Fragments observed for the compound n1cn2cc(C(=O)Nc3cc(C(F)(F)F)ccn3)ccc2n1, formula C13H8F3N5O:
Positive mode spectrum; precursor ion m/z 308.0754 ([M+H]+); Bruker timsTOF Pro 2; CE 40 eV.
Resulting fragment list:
tall, 30-100%: 120.0560 146.0354 136.0509
medium, 5-30%: 93.0450 146.0216 108.0559 118.0401 78.0343 189.0272 265.0706 119.0244 308.0765
short, 0-5%: 91.0291 223.0477 82.0288
CCS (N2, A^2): 172.1
